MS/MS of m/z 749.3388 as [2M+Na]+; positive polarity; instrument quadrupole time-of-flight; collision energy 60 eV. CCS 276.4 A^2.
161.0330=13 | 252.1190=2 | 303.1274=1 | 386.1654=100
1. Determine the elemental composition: C19H23F2N3O2
2. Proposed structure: c1(CCC2CCN(C(=O)NCc3cc(C)on3)CC2)ccc(F)cc1F
